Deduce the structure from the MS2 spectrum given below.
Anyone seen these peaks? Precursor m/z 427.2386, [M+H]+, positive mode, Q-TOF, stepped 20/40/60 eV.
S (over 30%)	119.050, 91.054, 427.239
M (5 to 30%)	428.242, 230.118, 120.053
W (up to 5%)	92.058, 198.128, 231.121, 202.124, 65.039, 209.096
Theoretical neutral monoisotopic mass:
426.2307
Ion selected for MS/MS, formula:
C28H31N2O2+
Assign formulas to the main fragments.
230.118 C14H16NO2+, 119.050 C8H7O+, 91.054 C7H7+
What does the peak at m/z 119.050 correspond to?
C8H7O+
Which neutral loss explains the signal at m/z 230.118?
C14H15N
Any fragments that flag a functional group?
91.054 = benzyl/tropylium
Formula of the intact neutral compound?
C28H30N2O2
Double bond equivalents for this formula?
15
Contained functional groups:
amide, benzene ring, piperidine
In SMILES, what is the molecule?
Cc1cccc(N(Cc2ccccc2)C(=O)C2CCN(C(=O)c3ccccc3C)CC2)c1
